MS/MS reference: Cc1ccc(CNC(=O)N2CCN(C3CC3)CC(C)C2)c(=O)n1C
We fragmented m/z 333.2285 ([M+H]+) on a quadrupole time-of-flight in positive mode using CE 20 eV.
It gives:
136.076 (43, C8H10NO+), 155.155 (100, C9H19N2+), 179.082 (21, C9H11N2O2+), 333.229 (15, C18H29N4O2+)
CCS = 177.7
